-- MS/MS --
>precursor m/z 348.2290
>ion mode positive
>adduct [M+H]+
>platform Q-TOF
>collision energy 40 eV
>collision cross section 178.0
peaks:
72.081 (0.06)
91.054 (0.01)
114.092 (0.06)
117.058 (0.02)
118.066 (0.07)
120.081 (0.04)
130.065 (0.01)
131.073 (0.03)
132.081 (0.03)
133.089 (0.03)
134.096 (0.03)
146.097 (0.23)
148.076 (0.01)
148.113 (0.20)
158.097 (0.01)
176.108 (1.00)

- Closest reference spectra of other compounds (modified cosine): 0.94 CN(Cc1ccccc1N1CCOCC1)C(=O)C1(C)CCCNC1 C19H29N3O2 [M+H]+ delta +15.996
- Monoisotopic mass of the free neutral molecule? 347.2209
- Which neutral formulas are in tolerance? C19H29N3O3 (+2.4 ppm), C14H30ClN7O (+4.9 ppm), C14H27F2N7O (-8.0 ppm); 19 CHNOPSFCl formulas within 10 ppm
- Formula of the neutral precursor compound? C19H29N3O3
- Name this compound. 2-acetamido-N,3-dimethyl-N-{[2-(morpholin-4-yl)phenyl]methyl}butanamide
- Please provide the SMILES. CC(=O)NC(C(=O)N(C)Cc1ccccc1N1CCOCC1)C(C)C
